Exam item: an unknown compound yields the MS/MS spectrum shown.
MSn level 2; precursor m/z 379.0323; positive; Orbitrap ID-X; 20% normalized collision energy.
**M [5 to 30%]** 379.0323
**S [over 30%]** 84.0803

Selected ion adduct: [M+H]+
Neutral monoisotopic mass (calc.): 378.0249
Any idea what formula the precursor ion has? C13H20BrN2O4S+
Seeing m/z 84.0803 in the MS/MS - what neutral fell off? C8H10BrNO4S
Structurally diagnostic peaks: 84.0803 = tetrahydropyridinium (piperidine type)
So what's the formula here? C13H19BrN2O4S
Propose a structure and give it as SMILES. C1NCCCC1NS(=O)(=O)c1cc(OC)c(Br)cc1OC
